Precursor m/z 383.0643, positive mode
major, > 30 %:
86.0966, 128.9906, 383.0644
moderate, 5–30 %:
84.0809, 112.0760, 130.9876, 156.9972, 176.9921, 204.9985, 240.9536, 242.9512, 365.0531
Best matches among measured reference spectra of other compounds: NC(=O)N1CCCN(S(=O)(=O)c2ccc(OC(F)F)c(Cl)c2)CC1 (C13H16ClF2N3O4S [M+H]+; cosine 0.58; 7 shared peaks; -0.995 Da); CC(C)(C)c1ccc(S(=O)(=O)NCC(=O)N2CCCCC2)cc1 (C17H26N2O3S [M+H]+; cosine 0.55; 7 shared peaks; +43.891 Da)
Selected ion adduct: [M+H]+
Candidate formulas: C14H17ClF2N2O4S (+1.2 ppm), C8H21ClFN6O2PS2 (-1.9 ppm), C17H11ClN6O3 (-2.9 ppm); 207 CHNOPSFCl formulas within 10 ppm
Give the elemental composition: C14H17ClF2N2O4S
What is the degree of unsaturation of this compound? 6
Structural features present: amide; sulfonamide; benzene ring; piperidine; aryl chloride
Known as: 3-chloro-4-(difluoromethoxy)-N-[2-oxo-2-(piperidin-1-yl)ethyl]benzene-1-sulfonamide
Assigned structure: O=C(CNS(=O)(=O)c1ccc(OC(F)F)c(Cl)c1)N1CCCCC1
MS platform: Bruker timsTOF Pro 2
Collision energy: 20/40/60 eV combined
Collision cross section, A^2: 185.8
